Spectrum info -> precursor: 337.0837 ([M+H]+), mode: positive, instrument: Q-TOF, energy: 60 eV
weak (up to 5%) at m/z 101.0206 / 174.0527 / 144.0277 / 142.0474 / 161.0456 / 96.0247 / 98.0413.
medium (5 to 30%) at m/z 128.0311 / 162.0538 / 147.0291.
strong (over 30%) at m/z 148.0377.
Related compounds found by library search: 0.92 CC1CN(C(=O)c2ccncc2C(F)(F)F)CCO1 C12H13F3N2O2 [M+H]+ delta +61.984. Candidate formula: C13H15F3N2O3S. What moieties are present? amide, sulfone, pyridine, trifluoromethyl. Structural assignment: CC1CN(C(=O)c2ccncc2C(F)(F)F)CCS(=O)(=O)C1.
